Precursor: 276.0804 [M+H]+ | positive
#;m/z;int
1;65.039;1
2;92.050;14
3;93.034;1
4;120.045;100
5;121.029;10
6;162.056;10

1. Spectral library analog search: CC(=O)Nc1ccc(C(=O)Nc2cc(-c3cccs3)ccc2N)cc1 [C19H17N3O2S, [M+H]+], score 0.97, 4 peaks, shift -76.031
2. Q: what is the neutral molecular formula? C13H13N3O2S
3. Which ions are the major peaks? 162.056 C9H8NO2+; 120.045 C7H6NO+; 92.050 C6H6N+
4. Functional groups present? amide; benzene ring; thiazole
5. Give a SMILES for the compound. CC(=O)Nc1ccc(C(=O)Nc2ncc(C)s2)cc1
6. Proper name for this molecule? 4-acetamido-N-(5-methyl-1,3-thiazol-2-yl)benzamide
7. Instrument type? Bruker timsTOF Pro 2
8. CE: 40 eV
9. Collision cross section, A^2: 165.1
